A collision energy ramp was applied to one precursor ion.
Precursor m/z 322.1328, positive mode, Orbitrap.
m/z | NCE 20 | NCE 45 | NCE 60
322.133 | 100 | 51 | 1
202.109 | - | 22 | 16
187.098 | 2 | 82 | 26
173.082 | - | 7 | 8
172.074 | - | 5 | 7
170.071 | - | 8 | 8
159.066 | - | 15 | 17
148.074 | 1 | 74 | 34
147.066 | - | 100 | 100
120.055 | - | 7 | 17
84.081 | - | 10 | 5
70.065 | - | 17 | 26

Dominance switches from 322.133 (C14H20N5O2S+) to 147.066 (C7H7N4+) across the collision energy range.
1. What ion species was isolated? [M+H]+
2. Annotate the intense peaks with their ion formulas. 202.109 C10H12N5+, 187.098 C10H11N4+, 159.066 C8H7N4+, 148.074 C7H8N4+, 147.066 C7H7N4+, 120.055 C6H6N3+, 70.065 C4H8N+
3. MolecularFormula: C14H19N5O2S
4. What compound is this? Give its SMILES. CN(C1CCN(c2ncnc3[nH]ccc23)C1)S(=O)(=O)C1CC1
5. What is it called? N-methyl-N-(1-{7H-pyrrolo[2,3-d]pyrimidin-4-yl}pyrrolidin-3-yl)cyclopropanesulfonamide
